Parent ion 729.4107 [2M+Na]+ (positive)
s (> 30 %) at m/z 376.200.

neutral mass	353.2103
formula	C21H27N3O2
fragments	376.200 C21H27N3NaO2+
instrument	Bruker timsTOF Pro 2
collision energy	40 eV
ccs	255.3
